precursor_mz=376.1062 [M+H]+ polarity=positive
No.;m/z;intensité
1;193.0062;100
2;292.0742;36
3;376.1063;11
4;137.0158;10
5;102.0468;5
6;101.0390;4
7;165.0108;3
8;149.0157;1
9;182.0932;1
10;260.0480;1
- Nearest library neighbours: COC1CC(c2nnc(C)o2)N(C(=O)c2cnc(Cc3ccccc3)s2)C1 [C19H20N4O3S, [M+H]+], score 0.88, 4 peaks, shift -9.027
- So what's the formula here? C18H18ClN3O4
- Fragment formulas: 292.0742 C15H15ClNO3+, 193.0062 C10H6ClO2+, 137.0158 C8H6Cl+, 102.0468 C8H6+, 101.0390 C8H5+
- IHD? 11
- Name: 2-[(2R,4R)-1-(7-chloro-3-methyl-1-benzofuran-2-carbonyl)-4-methoxypyrrolidin-2-yl]-5-methyl-1,3,4-oxadiazole
- Propose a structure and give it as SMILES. c1ccc(Cl)c2oc(C(=O)N3CC(OC)CC3c3nnc(C)o3)c(C)c12
- Which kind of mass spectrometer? Bruker timsTOF Pro 2
- Energy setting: stepped 20/40/60 eV
- Collision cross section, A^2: 185.3
